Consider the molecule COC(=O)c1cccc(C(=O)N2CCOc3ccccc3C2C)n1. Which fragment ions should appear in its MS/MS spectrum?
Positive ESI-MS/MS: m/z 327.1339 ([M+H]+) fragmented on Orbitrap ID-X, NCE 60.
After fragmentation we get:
{"mz_array": [45.0333, 65.0383, 78.0335, 91.0539, 92.0492, 103.0288, 104.0128, 112.0390, 119.0600, 120.0441, 121.0394, 122.0234, 140.0341, 147.0552, 148.0391, 149.0343, 163.0501, 165.0658, 193.0609, 207.0767], "intensity_array": [10.9, 3.3, 4.5, 4.3, 8.2, 8.3, 6.4, 3.0, 3.5, 2.9, 19.8, 10.1, 78.1, 37.6, 5.2, 6.7, 12.3, 100.0, 5.0, 3.4]}
